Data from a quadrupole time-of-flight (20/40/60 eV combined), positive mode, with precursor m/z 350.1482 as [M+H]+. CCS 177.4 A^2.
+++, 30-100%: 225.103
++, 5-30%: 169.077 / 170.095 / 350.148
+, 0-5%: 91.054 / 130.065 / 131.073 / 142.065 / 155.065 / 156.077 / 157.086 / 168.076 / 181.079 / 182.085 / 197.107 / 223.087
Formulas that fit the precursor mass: C18H18F3N3O (+2.1 ppm), C20H19N3O3 (-4.9 ppm), C13H24F4NO3P (-5.9 ppm), C14H27Cl2F2NO2 (+6.4 ppm), C13H27ClF2NO3P (+6.9 ppm); 61 CHNOPSFCl formulas within 10 ppm. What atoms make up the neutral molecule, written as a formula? C18H18F3N3O. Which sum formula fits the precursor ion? C18H19F3N3O+. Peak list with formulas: 225.103 C14H13N2O+; 91.054 C7H7+. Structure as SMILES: Cc1ccccc1-n1nc(C(=O)N2CCC2C(F)(F)F)c2c1CCC2. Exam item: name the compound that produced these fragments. 1-[1-(2-methylphenyl)-1H,4H,5H,6H-cyclopenta[c]pyrazole-3-carbonyl]-2-(trifluoromethyl)azetidine.
